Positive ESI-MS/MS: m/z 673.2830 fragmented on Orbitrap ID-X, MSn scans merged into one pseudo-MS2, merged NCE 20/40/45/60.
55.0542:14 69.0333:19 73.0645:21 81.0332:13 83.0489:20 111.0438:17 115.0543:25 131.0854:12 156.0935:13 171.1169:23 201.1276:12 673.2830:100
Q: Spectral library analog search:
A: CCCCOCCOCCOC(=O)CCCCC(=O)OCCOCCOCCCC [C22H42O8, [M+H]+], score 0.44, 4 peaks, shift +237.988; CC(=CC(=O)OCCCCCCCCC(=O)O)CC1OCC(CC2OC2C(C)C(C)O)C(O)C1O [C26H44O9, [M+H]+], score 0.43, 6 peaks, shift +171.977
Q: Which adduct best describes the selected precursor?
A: [M+Na]+
Q: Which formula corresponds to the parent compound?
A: C33H46O13
Q: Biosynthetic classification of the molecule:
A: Terpenoids > Diterpenoids
Q: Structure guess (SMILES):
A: C12C=COC1OC(C1(C)C(C)CC(OC(C)=O)C3(COC(C)=O)C1CC(OC(C)=O)C(OC(=O)C(C)(CC)OC(C)=O)C31CO1)C2
Q: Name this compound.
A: Clerodendrin b acetate
Q: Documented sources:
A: Volkameria inermis
